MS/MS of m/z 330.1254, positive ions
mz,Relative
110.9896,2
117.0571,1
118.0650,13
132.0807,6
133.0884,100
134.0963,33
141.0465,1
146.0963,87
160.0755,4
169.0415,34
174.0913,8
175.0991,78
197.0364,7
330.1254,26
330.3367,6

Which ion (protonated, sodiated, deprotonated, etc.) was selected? [M+H]+. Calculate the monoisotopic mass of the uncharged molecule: 329.1183. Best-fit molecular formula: C19H20ClNO2. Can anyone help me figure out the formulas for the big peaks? 197.0364 C10H10ClO2+; 175.0991 C11H13NO+; 174.0913 C11H12NO+; 169.0415 C9H10ClO+; 146.0963 C10H12N+; 134.0963 C9H12N+; 133.0884 C9H11N+; 118.0650 C8H8N+. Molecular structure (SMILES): Cc1cc(OCC(=O)N2c3ccccc3CC2C)cc(C)c1Cl. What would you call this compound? 1-[(4-chloro-3,5-dimethylphenoxy)acetyl]-2-methylindoline. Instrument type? Orbitrap ID-X. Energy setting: NCE 30%.
